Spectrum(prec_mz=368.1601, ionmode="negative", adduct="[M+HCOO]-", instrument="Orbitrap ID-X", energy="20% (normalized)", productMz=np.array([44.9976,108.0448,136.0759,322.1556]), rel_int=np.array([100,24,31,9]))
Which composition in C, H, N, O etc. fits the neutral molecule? C19H21N3O2
What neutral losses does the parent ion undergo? CH2O2 (formic acid from the adduct) to 322.1556
Please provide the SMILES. CCOc1ccccc1NC(=O)Nc1cn(CC)c2ccccc12
